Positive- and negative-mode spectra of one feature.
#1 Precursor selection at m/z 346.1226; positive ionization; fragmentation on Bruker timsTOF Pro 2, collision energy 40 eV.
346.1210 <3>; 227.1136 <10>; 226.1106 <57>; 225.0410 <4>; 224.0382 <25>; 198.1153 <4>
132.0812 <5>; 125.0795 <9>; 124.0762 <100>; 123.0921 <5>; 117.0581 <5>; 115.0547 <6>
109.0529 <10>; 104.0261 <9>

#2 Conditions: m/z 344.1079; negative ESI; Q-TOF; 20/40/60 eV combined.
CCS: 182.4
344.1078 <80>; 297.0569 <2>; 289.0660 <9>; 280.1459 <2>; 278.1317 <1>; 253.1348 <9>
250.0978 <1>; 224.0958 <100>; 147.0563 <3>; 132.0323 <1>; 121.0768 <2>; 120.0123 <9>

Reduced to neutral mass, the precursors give 345.1153 from 346.1226 as [M+H]+, 345.1152 from 344.1079 as [M-H]-.
Formula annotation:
C17H19N3O3S
Annotate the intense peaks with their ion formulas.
from the [M-H]- precursor, 289.0660 C14H13N2O3S-, 224.0958 C14H12N2O-, 147.0563 C8H7N2O-, 120.0123 C3H6NO2S-
Q: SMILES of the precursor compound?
CCc1cnccc1NC(=O)c1cccc(S(=O)(=O)NC2CC2)c1
